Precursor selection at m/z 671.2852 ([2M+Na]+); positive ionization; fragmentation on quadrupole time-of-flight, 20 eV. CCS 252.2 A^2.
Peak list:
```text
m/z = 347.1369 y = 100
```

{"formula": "C19H20N2O3", "fragments": "347.1369 C19H20N2NaO3+"}
